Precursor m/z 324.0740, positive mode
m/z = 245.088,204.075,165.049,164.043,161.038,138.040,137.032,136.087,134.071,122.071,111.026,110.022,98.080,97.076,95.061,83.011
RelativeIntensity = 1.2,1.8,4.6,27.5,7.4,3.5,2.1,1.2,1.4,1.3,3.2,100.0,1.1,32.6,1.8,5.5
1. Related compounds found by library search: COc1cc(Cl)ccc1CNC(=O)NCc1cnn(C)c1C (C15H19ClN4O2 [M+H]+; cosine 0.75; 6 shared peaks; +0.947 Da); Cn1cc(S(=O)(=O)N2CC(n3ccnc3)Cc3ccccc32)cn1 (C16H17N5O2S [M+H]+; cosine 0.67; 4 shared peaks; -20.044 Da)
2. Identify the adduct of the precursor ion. [M+H]+
3. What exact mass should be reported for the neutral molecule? 323.0664
4. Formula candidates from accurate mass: C10H12F3N5O2S (+1.1 ppm), C15H15ClFN3S (+2.5 ppm), C15H17NO3S2 (+5.4 ppm), C17H16Cl2FN (+7.2 ppm), C12H19ClFN3S2 (-8.0 ppm); 75 CHNOPSFCl formulas within 10 ppm
5. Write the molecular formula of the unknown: C10H12F3N5O2S
6. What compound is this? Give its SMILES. Cc1cnn(C)c1S(=O)(=O)Nc1cnn(CC(F)(F)F)c1
7. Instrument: Bruker timsTOF Pro 2
8. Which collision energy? 40 eV
9. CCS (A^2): 162.7
